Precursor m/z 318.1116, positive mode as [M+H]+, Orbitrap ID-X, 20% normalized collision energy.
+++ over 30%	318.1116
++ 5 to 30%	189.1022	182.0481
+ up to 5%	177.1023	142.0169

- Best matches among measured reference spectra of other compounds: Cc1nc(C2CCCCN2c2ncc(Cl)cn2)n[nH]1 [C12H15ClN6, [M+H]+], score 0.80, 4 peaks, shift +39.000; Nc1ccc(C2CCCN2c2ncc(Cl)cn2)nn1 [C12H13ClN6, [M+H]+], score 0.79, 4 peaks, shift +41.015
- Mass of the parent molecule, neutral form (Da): 317.1043
- Composition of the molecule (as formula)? C15H16ClN5O
- Write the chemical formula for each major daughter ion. 189.1022 C11H13N2O+; 182.0481 C8H9ClN3+
- Propose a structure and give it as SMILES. O=c1ccc(C2CC2)nn1CC1CN(c2ncc(Cl)cn2)C1
